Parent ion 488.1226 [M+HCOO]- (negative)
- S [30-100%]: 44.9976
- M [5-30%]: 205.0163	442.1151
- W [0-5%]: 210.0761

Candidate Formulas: C19H24F2N3O3PS (0.0 ppm), C24H13N9O (+0.2 ppm), C22H22ClN3O5 (-0.9 ppm), C13H24F3NO12 (-1.5 ppm), C16H22F5N5S2 (+1.6 ppm); 122 CHNOPSFCl formulas within 5 ppm
Formula: C22H22ClN3O5
Rdbe: 13
Smiles: COc1cc(C(=O)NCCn2nc(-c3ccc(Cl)cc3)ccc2=O)cc(OC)c1OC
Instrument: Orbitrap ID-X
Collision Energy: NCE 15/20/60 merged
